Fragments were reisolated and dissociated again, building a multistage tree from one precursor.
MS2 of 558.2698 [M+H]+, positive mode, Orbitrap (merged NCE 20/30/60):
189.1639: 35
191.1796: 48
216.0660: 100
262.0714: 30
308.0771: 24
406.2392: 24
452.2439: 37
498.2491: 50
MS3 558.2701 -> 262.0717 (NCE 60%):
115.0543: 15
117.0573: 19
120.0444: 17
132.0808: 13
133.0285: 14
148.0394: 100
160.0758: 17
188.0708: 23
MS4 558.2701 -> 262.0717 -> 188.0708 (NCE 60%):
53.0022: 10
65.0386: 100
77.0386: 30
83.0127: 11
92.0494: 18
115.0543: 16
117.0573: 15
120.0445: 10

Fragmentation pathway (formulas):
C30H40NO9+ -(C17H28O4)-> C13H12NO5+ -(C2H2O3)-> C11H10NO2+
1. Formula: C30H39NO9
2. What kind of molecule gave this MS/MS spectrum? Carboxylic acids and derivatives / Amino acids, peptides, and analogues
3. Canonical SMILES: CC(=O)OC1CCC2(C)C(CCC(C)C23Cc2c(O)cc4c(c2O3)CN(C(CCC(=O)O)C(=O)O)C4=O)C1(C)C
